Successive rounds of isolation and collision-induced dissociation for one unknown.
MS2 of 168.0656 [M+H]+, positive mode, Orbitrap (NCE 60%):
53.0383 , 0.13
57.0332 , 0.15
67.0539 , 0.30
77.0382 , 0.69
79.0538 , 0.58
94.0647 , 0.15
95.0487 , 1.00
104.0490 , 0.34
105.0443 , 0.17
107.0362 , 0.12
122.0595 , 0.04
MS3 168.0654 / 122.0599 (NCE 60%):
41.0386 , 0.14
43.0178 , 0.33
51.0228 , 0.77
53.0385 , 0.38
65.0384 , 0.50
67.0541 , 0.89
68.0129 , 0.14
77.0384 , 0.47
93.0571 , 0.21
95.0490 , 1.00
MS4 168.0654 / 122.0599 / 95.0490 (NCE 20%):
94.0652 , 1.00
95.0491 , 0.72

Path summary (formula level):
C8H10NO3+, minus CH2O2 gives C7H8NO+, minus CHN gives C6H7O+
formula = C8H9NO3
smiles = CCc1cc(C(=O)O)cc(=O)[nH]1
